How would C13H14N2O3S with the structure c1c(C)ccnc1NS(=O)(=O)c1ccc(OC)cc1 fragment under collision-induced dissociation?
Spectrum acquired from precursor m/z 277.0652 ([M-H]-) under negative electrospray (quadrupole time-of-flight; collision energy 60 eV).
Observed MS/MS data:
strong (>30%): 92.027 105.045 107.061 118.029
medium (5-30%): 107.037 108.021 118.036 157.053 158.062 158.070 197.071
Ion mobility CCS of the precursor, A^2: 165.7
